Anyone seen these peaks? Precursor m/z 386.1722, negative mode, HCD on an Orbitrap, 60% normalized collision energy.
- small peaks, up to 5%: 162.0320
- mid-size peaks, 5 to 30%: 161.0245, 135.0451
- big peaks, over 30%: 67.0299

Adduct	[M-H]-
Neutral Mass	387.1794
Formula	C20H25N3O5
Precursor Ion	C20H24N3O5-
Groups	carboxylic acid, amide, methoxy, benzene ring, piperidine, pyrazole
Smiles	COc1c(CCC(=O)N2CCC(n3cc(C(=O)O)cn3)CC2)cccc1OC
